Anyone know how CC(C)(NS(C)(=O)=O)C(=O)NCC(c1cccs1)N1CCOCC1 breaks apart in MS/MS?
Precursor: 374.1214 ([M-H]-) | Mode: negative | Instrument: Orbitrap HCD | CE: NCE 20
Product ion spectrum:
179.0488:7[C5H11N2O3S-] 296.1432:15[C14H22N3O2S-] 374.1207:100[C15H24N3O4S2-]
